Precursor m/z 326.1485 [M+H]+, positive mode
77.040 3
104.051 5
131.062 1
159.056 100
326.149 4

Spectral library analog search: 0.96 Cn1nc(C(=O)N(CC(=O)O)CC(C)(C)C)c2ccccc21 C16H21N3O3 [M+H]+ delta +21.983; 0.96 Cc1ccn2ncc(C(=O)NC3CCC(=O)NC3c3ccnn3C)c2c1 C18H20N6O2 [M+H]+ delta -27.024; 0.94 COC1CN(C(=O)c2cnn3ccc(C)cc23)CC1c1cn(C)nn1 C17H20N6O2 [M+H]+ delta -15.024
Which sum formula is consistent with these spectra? C16H18F3N3O
What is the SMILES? Cn1nc(C(=O)N2CCCCCC2C(F)(F)F)c2ccccc21
Instrument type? Bruker timsTOF Pro 2
Energy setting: 20/40/60 eV combined
Collision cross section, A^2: 167.2
